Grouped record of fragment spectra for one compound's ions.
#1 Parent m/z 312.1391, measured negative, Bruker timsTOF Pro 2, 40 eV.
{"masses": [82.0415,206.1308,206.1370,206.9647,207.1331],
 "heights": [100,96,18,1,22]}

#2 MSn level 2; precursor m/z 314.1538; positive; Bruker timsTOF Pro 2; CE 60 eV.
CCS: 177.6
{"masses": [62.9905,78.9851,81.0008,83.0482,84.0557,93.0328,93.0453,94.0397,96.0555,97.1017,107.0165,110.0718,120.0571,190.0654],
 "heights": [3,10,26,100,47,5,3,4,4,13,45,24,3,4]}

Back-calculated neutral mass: 313.1464 from 312.1391 as [M-H]-; 313.1465 from 314.1538 as [M+H]+.
formula: C14H23N3O3S
fragments: from the [M-H]- precursor, 206.1308 C11H16N3O-, 82.0415 C3H4N3-
smiles: CS(=O)(=O)CCn1ccc(NC(=O)C2CCCCCC2)n1
